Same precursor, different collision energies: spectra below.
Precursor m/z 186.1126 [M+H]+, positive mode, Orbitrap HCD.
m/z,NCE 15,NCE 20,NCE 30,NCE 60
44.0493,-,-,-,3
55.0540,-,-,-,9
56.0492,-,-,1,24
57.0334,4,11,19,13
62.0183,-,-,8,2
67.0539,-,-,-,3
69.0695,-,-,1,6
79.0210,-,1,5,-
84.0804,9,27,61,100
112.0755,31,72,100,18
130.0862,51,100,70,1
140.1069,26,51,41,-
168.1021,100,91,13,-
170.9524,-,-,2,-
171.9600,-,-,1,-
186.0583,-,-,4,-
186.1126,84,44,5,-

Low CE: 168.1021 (C9H14NO2+) most intense. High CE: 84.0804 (C5H10N+) most intense.
{"fragments": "168.1021 C9H14NO2+, 140.1069 C8H14NO+, 130.0862 C6H12NO2+, 112.0755 C6H10NO+, 84.0804 C5H10N+, 57.0334 C3H5O+, 56.0492 C3H6N+", "formula": "C9H15NO3", "smiles": "C(C)C(=O)N1CCCC(C(=O)O)C1", "name": "1-propionylpiperidine-3-carboxylic acid"}
